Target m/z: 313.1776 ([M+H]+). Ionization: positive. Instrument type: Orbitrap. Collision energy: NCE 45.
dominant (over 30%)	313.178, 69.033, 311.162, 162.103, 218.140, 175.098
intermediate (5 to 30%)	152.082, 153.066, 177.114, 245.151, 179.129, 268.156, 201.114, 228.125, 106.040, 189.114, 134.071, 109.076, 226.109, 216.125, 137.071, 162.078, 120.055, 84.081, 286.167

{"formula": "C16H20N6O", "smiles": "C1CCN(c2cncnc2-n2cc(NC(=O)C3CC3)cn2)CC1", "name": "N-{1-[5-(PIPERIDIN-1-YL)PYRIMIDIN-4-YL]-1H-PYRAZOL-4-YL}CYCLOPROPANECARBOXAMIDE"}
